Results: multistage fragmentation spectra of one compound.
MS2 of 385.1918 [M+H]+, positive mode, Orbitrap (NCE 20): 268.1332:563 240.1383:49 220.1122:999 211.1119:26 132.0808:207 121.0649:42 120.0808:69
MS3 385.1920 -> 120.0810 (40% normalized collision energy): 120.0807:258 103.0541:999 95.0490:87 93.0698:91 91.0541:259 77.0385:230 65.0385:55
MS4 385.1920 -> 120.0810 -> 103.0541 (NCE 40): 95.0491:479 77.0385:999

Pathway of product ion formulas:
C25H25N2O2+ -(C17H15NO2)-> C8H10N+ -(H3N)-> C8H7+
Which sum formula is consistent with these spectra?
C25H24N2O2
SMILES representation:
Cc1ccccc1OCC(=O)NCC(c1ccccc1)c1c[nH]c2ccccc12
Molecule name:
N-[2-(1H-indol-3-yl)-2-phenylethyl]-2-(2-methylphenoxy)acetamide
